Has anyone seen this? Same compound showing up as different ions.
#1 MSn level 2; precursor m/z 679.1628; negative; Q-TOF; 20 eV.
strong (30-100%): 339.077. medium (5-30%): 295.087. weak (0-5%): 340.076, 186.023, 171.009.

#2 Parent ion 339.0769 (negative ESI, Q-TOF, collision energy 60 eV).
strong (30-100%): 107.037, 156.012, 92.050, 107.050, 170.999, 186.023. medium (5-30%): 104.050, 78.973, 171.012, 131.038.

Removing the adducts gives 340.0850 from 679.1628 as [2M-H]-, 340.0842 from 339.0769 as [M-H]-.
FORMULA: C13H16N4O5S
FRAGMENTS: from the [M-H]- precursor, 186.023 C7H8NO3S-, 170.999 C4H3N4O2S-, 156.012 C6H6NO2S-, 107.050 C7H7O-, 107.037 C4H3N4-
SMILES: n1(CC)cc(CNS(=O)(=O)c2ccc(OC)c(C(=O)O)c2)nn1
